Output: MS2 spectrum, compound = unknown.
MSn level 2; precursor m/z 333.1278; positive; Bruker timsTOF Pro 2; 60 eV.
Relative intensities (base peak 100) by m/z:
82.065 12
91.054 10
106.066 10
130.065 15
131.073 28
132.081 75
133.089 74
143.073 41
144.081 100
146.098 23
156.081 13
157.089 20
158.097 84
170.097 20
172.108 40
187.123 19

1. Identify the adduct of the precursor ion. [M+H]+
2. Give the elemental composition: C17H20N2O3S
3. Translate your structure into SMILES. Cc1ccc2c(c1)C1CN(C)CCC1N2S(=O)(=O)c1ccco1
4. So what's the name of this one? (4aS,9bR)-5-(furan-2-sulfonyl)-2,8-dimethyl-1H,2H,3H,4H,4aH,5H,9bH-pyrido[4,3-b]indole
